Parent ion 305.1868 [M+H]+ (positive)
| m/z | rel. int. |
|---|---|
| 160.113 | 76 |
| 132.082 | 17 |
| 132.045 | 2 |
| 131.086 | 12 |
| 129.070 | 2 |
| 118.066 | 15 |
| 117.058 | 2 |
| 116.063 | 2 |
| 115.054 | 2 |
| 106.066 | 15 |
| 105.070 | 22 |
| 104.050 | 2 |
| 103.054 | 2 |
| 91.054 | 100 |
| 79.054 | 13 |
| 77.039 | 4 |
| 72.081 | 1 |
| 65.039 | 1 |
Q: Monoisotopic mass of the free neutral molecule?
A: 304.1787
Q: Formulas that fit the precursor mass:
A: C17H24N2O3 (+2.7 ppm), C17H24F4 (-6.2 ppm), C14H28N2O3S (-8.4 ppm), C12H22F2N6O (-9.2 ppm); 16 CHNOPSFCl formulas within 10 ppm
Q: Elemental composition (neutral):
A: C17H24N2O3
Q: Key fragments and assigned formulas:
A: 160.113 C11H14N+, 132.082 C9H10N+, 131.086 C10H11+, 118.066 C8H8N+, 106.066 C7H8N+, 91.054 C7H7+, 79.054 C6H7+, 77.039 C6H5+
Q: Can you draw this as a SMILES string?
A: COC(=O)CC(C)NC(=O)C(c1ccccc1)N1CCCC1
Q: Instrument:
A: Bruker timsTOF Pro 2
Q: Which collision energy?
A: 60 eV
Q: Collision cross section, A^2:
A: 172.9
